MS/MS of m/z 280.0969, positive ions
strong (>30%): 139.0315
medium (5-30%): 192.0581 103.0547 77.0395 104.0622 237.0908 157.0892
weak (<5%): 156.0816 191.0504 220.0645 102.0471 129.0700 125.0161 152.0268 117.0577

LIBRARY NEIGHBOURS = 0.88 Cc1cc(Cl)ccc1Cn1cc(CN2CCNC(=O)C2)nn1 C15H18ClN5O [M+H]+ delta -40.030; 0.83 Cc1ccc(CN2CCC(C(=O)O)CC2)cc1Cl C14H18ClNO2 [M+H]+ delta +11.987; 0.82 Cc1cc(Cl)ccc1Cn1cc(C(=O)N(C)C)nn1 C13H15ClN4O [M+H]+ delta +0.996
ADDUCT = [M+H]+
CANDIDATE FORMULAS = C10H13N7OS (-2.2 ppm), C12H14ClN5O (+3.4 ppm), C14H14FNO4 (-3.8 ppm), C11H14N5O2P (+4.0 ppm), C9H17F4NO2S (-7.1 ppm); 31 CHNOPSFCl formulas within 10 ppm
FORMULA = C12H14ClN5O
FRAGMENTS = 139.0315 C8H8Cl+; 103.0547 C8H7+; 77.0395 C6H5+
DIAGNOSTIC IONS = 77.0395 = phenyl
SMILES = n1nn(Cc2ccc(Cl)cc2C)cc1CNC(N)=O
NAME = ({1-[(4-chloro-2-methylphenyl)methyl]-1H-1,2,3-triazol-4-yl}methyl)urea
INSTRUMENT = Bruker timsTOF Pro 2
COLLISION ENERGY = 20/40/60 eV combined
CCS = 166.2
